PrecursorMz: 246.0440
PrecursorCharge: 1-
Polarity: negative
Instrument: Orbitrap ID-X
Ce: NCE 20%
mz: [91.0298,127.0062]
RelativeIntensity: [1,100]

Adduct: [M-H]-
Formula: C12H10ClN3O
Class: Halopyridines
Smiles: O=C(Nc1ccccc1)Nc1ccnc(Cl)c1
Name: Forchlorfenuron
